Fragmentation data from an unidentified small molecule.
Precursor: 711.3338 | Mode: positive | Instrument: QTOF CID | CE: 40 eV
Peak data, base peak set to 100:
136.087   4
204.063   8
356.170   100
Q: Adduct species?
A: [2M+H]+
Q: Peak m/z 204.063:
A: C9H9F3NO+
Q: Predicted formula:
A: C16H20F3N5O
Q: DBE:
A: 8
Q: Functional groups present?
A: amide, trifluoromethyl
Q: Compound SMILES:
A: Cc1cc(C(=O)NCCc2nnc3n2CCC3)c(C)n1CC(F)(F)F
